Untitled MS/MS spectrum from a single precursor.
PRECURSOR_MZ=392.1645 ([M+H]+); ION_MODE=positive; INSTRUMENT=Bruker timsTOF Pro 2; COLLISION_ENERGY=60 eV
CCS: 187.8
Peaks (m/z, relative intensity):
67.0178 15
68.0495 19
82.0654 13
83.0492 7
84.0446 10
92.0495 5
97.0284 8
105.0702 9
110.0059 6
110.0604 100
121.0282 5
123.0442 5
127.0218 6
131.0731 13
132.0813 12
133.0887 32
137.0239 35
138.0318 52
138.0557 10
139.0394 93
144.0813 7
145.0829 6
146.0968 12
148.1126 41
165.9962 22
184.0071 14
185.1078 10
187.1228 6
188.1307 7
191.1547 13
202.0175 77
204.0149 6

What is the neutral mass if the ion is [M+H]+? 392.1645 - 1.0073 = 391.1572 Da.
Formula: C19H25N3O4S, +1.7 ppm, RDBE 9 (one of 106 candidates at 10 ppm).
Key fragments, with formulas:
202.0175 C7H8NO4S+, loss of C12H18N2
165.9962 C7H4NO2S+, loss of C12H22N2O2
148.1126 C10H14N+, loss of C9H12N2O4S
133.0887 C9H11N+, loss of C10H15N2O4S
110.0604 C6H8NO+, loss of C13H18N2O3S
68.0495 C4H6N+, loss of C15H20N2O4S
67.0178 C4H3O+, loss of C15H23N3O3S
These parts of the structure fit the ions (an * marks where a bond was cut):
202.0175 *C(=O)c1c(C)oc(C)c1S(N)(=O)=O
This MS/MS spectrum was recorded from Cc1cccc(N2CCN(C(=O)c3c(C)oc(C)c3S(N)(=O)=O)CC2)c1C, which has the formula C19H25N3O4S.
